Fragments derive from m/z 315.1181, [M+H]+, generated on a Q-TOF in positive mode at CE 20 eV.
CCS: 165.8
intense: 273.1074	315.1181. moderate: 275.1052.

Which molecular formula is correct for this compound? C14H19FN2O3S. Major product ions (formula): 273.1074 C12H18FN2O2S+. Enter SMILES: c1(F)ccc(C)c(S(=O)(=O)N2CCCN(C(C)=O)CC2)c1.
